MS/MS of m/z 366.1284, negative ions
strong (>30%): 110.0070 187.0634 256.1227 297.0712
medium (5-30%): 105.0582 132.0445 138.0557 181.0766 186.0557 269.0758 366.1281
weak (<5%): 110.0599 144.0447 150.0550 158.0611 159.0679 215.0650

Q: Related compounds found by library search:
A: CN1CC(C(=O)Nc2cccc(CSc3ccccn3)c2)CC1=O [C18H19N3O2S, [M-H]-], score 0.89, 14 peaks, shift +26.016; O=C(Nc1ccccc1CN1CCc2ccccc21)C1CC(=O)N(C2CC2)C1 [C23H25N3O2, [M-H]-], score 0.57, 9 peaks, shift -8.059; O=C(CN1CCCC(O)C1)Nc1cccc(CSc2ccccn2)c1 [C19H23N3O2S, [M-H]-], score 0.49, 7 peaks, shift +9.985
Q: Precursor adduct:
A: [M-H]-
Q: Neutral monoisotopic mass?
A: 367.1354
Q: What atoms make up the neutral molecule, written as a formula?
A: C20H21N3O2S
Q: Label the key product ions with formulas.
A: 256.1227 C15H16N2O2-; 187.0634 C11H9NO2-; 110.0070 C5H4NS-
Q: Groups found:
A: amide; lactam; thioether; benzene ring; pyridine
Q: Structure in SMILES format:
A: O=C(Nc1cccc(CSc2ccccn2)c1)C1CC(=O)N(C2CC2)C1
Q: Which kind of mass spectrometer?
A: Bruker timsTOF Pro 2
Q: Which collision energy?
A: 40 eV
Q: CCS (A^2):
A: 195.6
